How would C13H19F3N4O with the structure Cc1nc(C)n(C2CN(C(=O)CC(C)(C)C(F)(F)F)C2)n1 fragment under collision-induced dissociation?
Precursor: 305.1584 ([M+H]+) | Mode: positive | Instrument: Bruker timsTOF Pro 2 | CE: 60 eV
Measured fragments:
65.0394  0.04 | 77.0202  0.14 = C3H3F2+ | 85.0453  0.36 = C5H6F+ | 98.0720  1.00 = C4H8N3+
105.0518  0.04 = C5H7F2+ | 112.0567  0.03 | 124.0873  0.08 = C6H10N3+
CCS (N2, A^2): 170.3
